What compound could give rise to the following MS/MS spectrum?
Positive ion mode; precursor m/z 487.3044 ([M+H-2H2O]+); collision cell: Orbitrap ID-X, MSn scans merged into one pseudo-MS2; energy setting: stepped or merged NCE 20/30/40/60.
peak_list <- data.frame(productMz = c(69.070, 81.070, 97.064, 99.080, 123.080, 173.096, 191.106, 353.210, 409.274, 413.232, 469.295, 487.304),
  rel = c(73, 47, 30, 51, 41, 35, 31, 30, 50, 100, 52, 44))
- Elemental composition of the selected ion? C29H43O6+
- Identify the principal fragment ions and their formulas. 469.295 C29H41O5+, 413.232 C25H33O5+, 409.274 C27H37O3+, 173.096 C12H13O+, 123.080 C8H11O+, 99.080 C6H11O+, 81.070 C6H9+, 69.070 C5H9+
- Fragment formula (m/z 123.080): C8H11O+
- Are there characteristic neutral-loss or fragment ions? 69.070 = prenyl cation
- Deduce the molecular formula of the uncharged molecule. C29H46O8
- Assigned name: 3-O-Acetyl-20-hydroxyecdysone
- Report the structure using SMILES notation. C1=C2C(CCC3(C)C(C(C)(O)C(O)CCC(C)(C)O)CCC23O)C2(C)CC(O)C(OC(C)=O)CC2C1=O
- Most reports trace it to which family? Asteraceae
